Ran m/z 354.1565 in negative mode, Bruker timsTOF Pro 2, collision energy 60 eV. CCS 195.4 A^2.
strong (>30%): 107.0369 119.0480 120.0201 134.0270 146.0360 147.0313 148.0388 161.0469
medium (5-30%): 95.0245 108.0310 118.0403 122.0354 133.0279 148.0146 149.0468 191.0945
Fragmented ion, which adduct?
[M-H]-
What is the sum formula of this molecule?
C18H21N5O3
Any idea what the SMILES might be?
c1(N(CCC)CC(=O)Nc2ccccc2OC)ncnc2onc(C)c12
Substance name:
N-(2-methoxyphenyl)-2-({3-methyl-[1,2]oxazolo[5,4-d]pyrimidin-4-yl}(propyl)amino)acetamide
